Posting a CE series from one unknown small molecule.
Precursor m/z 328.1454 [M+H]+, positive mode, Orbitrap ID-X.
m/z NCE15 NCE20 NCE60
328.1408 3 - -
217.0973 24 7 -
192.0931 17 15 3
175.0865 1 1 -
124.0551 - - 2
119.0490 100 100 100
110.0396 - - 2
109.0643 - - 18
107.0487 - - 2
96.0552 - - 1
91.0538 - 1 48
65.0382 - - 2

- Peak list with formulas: 217.0973 C12H13N2O2+; 192.0931 C10H11FN3+; 119.0490 C8H7O+; 91.0538 C7H7+
- Elemental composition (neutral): C18H18FN3O2
- Give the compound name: N-(4-fluorophenyl)-3-[(2-methylbenzoyl)hydrazono]butanamide
- Report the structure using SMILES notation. CC(CC(=O)Nc1ccc(F)cc1)=NNC(=O)c1ccccc1C
